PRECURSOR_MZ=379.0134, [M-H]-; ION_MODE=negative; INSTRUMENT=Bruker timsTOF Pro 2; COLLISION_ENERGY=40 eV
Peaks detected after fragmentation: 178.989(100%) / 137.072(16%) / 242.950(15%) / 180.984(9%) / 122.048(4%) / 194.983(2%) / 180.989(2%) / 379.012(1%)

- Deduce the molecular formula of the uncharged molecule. C14H12ClF3N2O3S
- For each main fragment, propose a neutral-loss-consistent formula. 242.950 C7H3ClF3O2S-, 178.989 C7H3ClF3-, 137.072 C7H9N2O-, 122.048 C6H6N2O-
- Proposed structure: Cc1ccn(C)c(=O)c1NS(=O)(=O)c1cc(C(F)(F)F)ccc1Cl
- Assigned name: 2-chloro-N-(1,4-dimethyl-2-oxo-1,2-dihydropyridin-3-yl)-5-(trifluoromethyl)benzene-1-sulfonamide
